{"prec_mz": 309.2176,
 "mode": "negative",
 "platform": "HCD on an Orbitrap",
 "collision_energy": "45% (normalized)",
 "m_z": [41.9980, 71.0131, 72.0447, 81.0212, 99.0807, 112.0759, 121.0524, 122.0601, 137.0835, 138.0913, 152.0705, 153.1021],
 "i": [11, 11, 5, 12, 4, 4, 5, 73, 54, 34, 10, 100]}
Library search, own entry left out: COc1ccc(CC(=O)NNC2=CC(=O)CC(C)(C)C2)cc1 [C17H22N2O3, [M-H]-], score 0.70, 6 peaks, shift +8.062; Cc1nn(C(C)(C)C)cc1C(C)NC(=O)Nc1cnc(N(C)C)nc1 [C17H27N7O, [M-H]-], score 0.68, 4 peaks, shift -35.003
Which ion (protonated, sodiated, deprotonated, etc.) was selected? [M-H]-
Deduce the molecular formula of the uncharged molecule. C17H30N2O3
Can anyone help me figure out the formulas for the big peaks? 153.1021 C8H13N2O-, 137.0835 C8H11NO-, 122.0601 C7H8NO-
Which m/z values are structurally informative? 41.9980 = cyanate
Candidate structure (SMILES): CCCCCC(O)CCC(=O)NNC1=CC(=O)CC(C)(C)C1
Putative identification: N'-(5,5-dimethyl-3-oxocyclohex-1-en-1-yl)-4-hydroxynonanehydrazide
